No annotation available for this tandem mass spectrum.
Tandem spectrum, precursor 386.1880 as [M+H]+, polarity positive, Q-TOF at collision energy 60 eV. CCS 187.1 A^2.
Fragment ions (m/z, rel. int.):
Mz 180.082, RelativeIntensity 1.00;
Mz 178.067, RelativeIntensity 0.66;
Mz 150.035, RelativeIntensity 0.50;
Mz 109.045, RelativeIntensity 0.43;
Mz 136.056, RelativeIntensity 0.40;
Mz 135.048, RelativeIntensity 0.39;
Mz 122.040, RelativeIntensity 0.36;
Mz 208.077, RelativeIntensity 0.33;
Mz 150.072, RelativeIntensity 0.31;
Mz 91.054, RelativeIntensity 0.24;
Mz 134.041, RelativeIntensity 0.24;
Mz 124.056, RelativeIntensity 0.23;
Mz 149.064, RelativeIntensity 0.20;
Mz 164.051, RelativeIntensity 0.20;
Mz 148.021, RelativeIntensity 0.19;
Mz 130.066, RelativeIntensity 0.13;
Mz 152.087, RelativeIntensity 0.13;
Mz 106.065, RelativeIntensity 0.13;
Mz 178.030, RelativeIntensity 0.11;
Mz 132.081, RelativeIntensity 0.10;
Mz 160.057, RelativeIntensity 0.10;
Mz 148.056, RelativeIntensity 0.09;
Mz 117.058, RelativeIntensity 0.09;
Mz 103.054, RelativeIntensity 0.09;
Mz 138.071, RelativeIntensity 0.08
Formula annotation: C21H24FN3O3. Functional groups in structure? amide, aniline nitrogen, benzene ring, morpholine, aryl fluoride. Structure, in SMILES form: CCNC(=O)c1ccc(C)c(NC(=O)c2cc(F)cc(N3CCOCC3)c2)c1. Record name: N-[5-(ethylcarbamoyl)-2-methylphenyl]-3-fluoro-5-(morpholin-4-yl)benzamide.
